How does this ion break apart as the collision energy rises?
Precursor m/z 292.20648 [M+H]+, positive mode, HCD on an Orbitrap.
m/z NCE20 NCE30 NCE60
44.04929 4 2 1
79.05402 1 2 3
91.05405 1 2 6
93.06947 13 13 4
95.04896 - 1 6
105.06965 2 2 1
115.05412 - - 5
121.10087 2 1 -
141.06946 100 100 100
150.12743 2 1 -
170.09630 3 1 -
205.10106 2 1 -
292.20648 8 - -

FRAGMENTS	141.06946 C11H9+, 93.06947 C7H9+
FORMULA	C21H25N
SMILES	CN(CC=CC#CC(C)(C)C)Cc1cccc2ccccc12
NAME	terbinafine
